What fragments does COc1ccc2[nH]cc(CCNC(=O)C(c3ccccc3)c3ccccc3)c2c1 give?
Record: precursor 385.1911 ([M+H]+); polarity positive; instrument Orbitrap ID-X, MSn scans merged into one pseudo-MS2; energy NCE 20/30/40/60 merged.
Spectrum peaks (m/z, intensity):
174.091 999
130.065 376
159.068 365
167.086 323
131.073 227
143.073 148
165.070 138
152.062 119
103.054 57
77.038 48
115.054 45
166.078 39
106.065 35
191.118 33
385.190 29
95.049 24
150.046 23
142.065 23
78.046 23
212.107 22
